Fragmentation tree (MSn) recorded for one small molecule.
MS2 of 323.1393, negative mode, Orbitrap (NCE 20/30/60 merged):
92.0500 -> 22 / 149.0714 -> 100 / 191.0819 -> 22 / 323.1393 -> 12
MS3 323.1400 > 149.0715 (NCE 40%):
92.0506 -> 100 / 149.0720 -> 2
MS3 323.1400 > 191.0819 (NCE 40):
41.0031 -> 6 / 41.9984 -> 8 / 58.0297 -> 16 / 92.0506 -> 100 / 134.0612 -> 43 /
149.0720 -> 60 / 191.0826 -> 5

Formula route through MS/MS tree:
C19H19N2O3- -(C11H10O2)-> C8H9N2O-
C19H19N2O3- -(C9H8O)-> C10H11N2O2-
Adduct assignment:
[M-H]-
Which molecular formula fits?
C19H20N2O3
What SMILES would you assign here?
CNC(=O)c1cccc(NC(=O)CC2OCCc3ccccc32)c1
